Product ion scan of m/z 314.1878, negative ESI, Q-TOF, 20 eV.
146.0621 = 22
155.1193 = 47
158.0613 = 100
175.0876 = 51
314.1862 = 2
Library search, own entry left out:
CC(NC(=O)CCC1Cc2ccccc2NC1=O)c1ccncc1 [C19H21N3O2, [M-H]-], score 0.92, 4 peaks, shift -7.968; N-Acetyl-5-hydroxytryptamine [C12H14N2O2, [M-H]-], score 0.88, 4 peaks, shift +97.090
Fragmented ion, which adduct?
[M-H]-
Based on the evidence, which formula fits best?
C18H25N3O2
Elucidated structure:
CCCC1(CNC(=O)NCC2CC(=O)Nc3ccccc32)CC1
